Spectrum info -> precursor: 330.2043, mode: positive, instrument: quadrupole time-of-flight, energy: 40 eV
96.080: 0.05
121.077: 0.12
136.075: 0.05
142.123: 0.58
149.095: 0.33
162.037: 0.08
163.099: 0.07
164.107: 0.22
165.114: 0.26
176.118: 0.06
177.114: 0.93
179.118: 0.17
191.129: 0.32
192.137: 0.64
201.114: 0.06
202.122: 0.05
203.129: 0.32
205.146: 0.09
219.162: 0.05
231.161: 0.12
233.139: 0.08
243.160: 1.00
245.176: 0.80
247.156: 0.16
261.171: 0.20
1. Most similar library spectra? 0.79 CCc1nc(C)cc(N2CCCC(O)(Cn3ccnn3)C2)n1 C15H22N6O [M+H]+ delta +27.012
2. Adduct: [M+H]+
3. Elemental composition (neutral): C16H23N7O
4. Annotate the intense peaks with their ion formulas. 245.176 C14H21N4+, 243.160 C14H19N4+, 203.129 C11H15N4+, 191.129 C10H15N4+, 177.114 C9H13N4+
5. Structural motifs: alcohol; piperidine; pyrrolidine; pyrimidine
6. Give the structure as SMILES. OC1(Cn2ccnn2)CCCN(c2cc(N3CCCC3)ncn2)C1
